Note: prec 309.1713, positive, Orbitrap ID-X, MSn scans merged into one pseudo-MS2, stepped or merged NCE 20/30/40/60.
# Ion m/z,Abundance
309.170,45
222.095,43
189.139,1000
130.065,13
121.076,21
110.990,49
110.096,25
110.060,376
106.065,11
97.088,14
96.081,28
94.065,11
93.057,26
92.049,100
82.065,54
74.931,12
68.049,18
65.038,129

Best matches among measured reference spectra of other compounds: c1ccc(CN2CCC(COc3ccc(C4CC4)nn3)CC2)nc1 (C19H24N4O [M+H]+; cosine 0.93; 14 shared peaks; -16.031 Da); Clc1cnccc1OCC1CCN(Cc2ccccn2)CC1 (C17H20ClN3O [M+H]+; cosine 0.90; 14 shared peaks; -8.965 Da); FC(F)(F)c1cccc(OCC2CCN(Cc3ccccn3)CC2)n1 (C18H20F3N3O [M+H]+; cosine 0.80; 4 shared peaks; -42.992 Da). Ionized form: [M+H]+. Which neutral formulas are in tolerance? C18H20N4O (+1.0 ppm), C10H21F5N4O (+1.5 ppm), C10H24N6O3S (+3.1 ppm), C8H21FN10S (-4.9 ppm); 12 CHNOPSFCl formulas within 5 ppm. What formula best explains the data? C18H20N4O. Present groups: tertiary amine; nitrile; pyridine; piperidine. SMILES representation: N#Cc1ccnc(OCC2CCN(Cc3cccnc3)CC2)c1.
